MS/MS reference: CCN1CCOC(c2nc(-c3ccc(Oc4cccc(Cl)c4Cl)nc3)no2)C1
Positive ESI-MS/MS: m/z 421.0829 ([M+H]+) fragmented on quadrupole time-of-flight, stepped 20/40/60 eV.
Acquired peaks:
m/z	84.0813	86.0970	114.0916	280.0043	421.0834
Int.	35	11	100	12	68
ion	C5H10N+	C5H12N+	C6H12NO+	C12H8Cl2N3O+	C19H19Cl2N4O3+
Collision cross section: 214.0
